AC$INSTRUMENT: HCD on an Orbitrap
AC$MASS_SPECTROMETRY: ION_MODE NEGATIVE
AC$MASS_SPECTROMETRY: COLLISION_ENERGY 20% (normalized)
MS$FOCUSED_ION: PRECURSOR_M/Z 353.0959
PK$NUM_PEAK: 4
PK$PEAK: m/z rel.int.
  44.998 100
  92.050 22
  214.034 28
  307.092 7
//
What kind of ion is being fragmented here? [M+HCOO]-. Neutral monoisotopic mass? 308.0983. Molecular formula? C18H16N2OS. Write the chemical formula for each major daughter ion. 307.092 C18H15N2OS-, 214.034 C12H8NOS-, 92.050 C6H6N-. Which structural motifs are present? urea; benzene ring; thiophene. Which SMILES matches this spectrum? O=C(NCc1ccccc1-c1ccsc1)Nc1ccccc1. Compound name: 1-phenyl-3-(2-(thiophen-3-yl)benzyl)urea.
